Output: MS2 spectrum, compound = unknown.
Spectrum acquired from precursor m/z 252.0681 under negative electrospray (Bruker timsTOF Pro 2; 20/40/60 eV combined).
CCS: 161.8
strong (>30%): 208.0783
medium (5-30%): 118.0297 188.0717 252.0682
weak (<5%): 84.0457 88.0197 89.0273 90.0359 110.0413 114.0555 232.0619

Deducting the [M-H]- adduct from the precursor gives 252.0681 + 1.0073 = 253.0754 Da.
Mass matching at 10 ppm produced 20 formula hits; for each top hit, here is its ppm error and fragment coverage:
C12H12FNO4 +1.3 ppm, 100%
C6H13FN5O3P +5.4 ppm, 99%
C12H15NO3S -7.5 ppm, 99%
C12H12FNO4 accounts for m/z 232.0619 as C12H10NO4-, something the runner-up C12H15NO3S cannot do.
best_formula=C12H12FNO4 ppm_error=+1.3 rdbe=7
My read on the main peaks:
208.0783 C11H11FNO2-, loss of carbon dioxide (CO2)
188.0717 C11H10NO2-, loss of CHFO2
118.0297 C7H4NO-, loss of C5H7FO3
114.0555 C5H8NO2-, loss of C7H3FO2
110.0413 C6H5FN-, loss of C6H6O4
Compound: 4-fluoro-3-[(2S)-oxolane-2-amido]benzoic acid. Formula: C12H12FNO4. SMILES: O=C(O)c1ccc(F)c(NC(=O)C2CCCO2)c1.
